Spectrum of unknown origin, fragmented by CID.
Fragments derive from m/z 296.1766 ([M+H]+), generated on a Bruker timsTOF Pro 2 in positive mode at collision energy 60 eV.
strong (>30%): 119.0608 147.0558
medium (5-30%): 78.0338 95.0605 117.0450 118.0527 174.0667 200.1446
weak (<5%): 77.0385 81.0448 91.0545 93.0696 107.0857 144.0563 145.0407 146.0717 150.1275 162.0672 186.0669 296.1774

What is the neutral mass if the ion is [M+H]+? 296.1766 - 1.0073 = 295.1693 Da.
14 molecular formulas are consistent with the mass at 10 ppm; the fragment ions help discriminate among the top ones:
C15H22FN3O2 -1.0 ppm, 94%
C18H21N3O +2.9 ppm, 100%
C15H25N3OS -8.5 ppm, 94%
Most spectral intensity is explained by C18H21N3O; it sits at +2.9 ppm with RDBE 10.
So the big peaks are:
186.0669 C10H8N3O+, loss of C8H14
174.0667 C9H8N3O+, loss of C9H14
162.0672 C8H8N3O+, loss of C10H14
147.0558 C8H7N2O+, loss of C10H15N
119.0608 C7H7N2+, loss of C11H15NO
118.0527 C7H6N2+, loss of C11H16NO
117.0450 C7H5N2+, loss of C11H17NO
Taken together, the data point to (1S,2RS,7R)-4-{imidazo[1,2-a]pyridine-6-carbonyl}-2-methyl-4-azatricyclo[5.2.1.0,2,6]decane (C18H21N3O; n1ccn2cc(C(=O)N3CC4C5CCC(C5)C4(C)C3)ccc12).
